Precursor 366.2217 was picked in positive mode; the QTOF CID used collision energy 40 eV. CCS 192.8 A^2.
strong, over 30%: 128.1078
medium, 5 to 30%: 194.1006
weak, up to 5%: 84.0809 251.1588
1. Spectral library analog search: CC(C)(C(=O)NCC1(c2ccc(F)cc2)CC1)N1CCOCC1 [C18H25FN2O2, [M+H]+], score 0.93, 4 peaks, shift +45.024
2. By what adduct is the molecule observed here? [M+H]+
3. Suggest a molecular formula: C19H31N3O2S
4. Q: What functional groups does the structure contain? amide; tertiary amine; morpholine; thiazole
5. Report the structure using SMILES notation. C1CCCCC1c1csc(CCNC(=O)C(C)(C)N2CCOCC2)n1
